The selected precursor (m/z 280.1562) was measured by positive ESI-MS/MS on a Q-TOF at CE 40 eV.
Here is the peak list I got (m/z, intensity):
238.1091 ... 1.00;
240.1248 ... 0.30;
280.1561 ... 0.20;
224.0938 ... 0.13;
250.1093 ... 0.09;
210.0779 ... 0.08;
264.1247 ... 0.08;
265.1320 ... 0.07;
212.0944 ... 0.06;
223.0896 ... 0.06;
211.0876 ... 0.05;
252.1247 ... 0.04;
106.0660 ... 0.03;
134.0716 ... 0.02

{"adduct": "[M+H]+", "formula": "C16H17N5", "name": "9-cyclopropyl-N-(3-ethylphenyl)-9H-purin-6-amine", "smiles": "n1cnc(Nc2cccc(CC)c2)c2ncn(C3CC3)c12"}
